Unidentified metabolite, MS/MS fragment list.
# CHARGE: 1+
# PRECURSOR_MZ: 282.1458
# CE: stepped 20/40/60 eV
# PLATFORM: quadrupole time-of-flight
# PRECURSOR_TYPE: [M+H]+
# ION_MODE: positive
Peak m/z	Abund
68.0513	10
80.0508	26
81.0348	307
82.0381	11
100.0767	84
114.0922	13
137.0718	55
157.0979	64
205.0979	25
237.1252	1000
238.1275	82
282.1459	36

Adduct [M+H]+ -> M = 282.1458 - 1.0073 = 281.1385 Da
Note: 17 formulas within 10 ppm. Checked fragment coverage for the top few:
C10H20FN3O5 -0.6 ppm, 91%
C13H19N3O4 +3.4 ppm, 94%
C11H16FN7O -5.4 ppm, 94%
C13H19F4NO -6.2 ppm, 85%
Tie-break: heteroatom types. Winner C13H19N3O4 (+3.4 ppm, RDBE 6); runner-up C11H16FN7O needs more element kinds.
Interpreting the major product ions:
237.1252 C12H17N2O3+, loss of formamide (or NH3 + CO) (CH3NO)
157.0979 C7H13N2O2+, loss of C6H7NO2
137.0718 C7H9N2O+, loss of C6H11NO3
100.0767 C5H10NO+, loss of C8H10N2O3
81.0348 C5H5O+, loss of C8H15N3O3
Which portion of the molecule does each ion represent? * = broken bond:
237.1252 *C1CC(OC)CN1CC(=O)NCc1ccco1
157.0979 *CN1CC(OC)CC1C(N)=O
100.0767 *C1CC(OC)CN1*
81.0348 *Cc1ccco1
The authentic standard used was (2S,4S)-1-({[(furan-2-yl)methyl]carbamoyl}methyl)-4-methoxypyrrolidine-2-carboxamide, C13H19N3O4, SMILES COC1CC(C(N)=O)N(CC(=O)NCc2ccco2)C1.
